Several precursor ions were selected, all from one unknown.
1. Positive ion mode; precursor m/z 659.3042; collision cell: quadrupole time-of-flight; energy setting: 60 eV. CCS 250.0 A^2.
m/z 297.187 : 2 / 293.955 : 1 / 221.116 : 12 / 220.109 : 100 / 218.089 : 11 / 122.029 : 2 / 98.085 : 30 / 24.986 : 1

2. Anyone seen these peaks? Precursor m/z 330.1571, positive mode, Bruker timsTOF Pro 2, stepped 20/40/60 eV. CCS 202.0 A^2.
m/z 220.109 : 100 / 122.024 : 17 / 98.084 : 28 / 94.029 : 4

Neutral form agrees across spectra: 329.1485 from 659.3042 as [2M+H]+; 329.1498 from 330.1571 as [M+H]+.
Question: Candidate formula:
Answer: C16H19N5O3
Question: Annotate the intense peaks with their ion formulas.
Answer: from the [2M+H]+ precursor, 220.109 C11H14N3O2+, 98.085 C5H10N2+
Question: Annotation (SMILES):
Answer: CN1CCN(C(=O)c2cncc(O)c2)CC1c1nc(C2CC2)no1
